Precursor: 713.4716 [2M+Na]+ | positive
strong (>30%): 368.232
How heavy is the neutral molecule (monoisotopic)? 345.2416
Formula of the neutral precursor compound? C20H31N3O2
Precursor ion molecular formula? C40H62N6NaO4+
Formula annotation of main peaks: 368.232 C20H31N3NaO2+
Instrument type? Bruker timsTOF Pro 2
Collision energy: 40 eV
CCS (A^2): 281.4
